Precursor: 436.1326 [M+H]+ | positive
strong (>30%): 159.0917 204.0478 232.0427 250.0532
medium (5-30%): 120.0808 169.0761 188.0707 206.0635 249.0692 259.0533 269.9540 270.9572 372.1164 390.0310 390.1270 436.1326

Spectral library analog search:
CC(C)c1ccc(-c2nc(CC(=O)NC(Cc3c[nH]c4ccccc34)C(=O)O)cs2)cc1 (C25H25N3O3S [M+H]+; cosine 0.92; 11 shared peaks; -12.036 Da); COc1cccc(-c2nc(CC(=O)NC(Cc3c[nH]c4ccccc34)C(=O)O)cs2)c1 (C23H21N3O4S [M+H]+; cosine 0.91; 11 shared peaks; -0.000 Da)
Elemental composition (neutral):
C23H21N3O4S
Structure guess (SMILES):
COc1ccc(-c2nc(CC(=O)NC(Cc3c[nH]c4ccccc34)C(=O)O)cs2)cc1
Instrument:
Orbitrap ID-X
Energy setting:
30% (normalized)
